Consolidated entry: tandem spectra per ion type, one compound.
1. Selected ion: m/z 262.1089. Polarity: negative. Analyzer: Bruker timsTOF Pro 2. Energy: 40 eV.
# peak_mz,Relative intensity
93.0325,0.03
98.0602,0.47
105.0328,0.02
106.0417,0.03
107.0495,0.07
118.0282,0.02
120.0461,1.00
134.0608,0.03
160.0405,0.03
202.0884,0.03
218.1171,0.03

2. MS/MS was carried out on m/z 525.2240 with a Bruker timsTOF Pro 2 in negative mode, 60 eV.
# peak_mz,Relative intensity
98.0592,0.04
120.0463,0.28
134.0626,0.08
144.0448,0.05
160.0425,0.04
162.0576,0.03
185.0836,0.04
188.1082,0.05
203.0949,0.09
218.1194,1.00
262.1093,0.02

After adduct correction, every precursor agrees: 263.1162 from 262.1089 as [M-H]-, 263.1156 from 525.2240 as [2M-H]-.
Best-fit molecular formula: C14H17NO4. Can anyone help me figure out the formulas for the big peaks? from the [2M-H]- precursor, 218.1194 C13H16NO2-; 188.1082 C12H14NO-; 160.0425 C9H6NO2-; 134.0626 C8H8NO-; 120.0463 C7H6NO-. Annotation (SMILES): COc1cc(CNC(=O)C2CC2C)ccc1C(=O)O.
